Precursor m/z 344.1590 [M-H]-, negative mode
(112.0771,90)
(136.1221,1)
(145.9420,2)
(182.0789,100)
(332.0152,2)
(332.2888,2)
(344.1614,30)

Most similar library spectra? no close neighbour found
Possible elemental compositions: C16H22F3N3O2 (-0.4 ppm), C11H28FN5O2S2 (-1.6 ppm), C17H26F2NO2P (-1.9 ppm), C14H24FN5O2S (+8.1 ppm), C18H29ClFNS (-8.8 ppm); 44 CHNOPSFCl formulas within 10 ppm
Based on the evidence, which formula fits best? C16H22F3N3O2
To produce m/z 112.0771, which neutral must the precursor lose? C10H11F3N2O
Elucidated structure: Cc1cc(C)c(NC(=O)N2CC(C(F)(F)F)OC(C)(C)C2)c(C)n1
Instrument: Bruker timsTOF Pro 2
Collision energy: stepped 20/40/60 eV
CCS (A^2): 202.6
